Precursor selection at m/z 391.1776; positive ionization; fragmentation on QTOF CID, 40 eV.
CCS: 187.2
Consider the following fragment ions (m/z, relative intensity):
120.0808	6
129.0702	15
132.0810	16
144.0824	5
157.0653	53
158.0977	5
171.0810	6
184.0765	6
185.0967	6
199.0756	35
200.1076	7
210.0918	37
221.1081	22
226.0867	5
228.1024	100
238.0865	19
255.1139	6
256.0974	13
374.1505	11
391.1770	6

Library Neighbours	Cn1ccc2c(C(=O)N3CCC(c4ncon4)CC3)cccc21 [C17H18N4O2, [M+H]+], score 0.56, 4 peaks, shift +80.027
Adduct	[M+H]+
Neutral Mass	390.1692
Formula	C22H22N4O3
Fragments	256.0974 C15H14NO3+; 238.0865 C15H12NO2+; 228.1024 C14H14NO2+; 221.1081 C15H13N2+; 210.0918 C14H12NO+; 199.0756 C13H11O2+; 157.0653 C11H9O+; 132.0810 C9H10N+
Smiles	O=C(CC1CCC(=O)NC1=O)NCc1cccc(Cn2cnc3ccccc32)c1
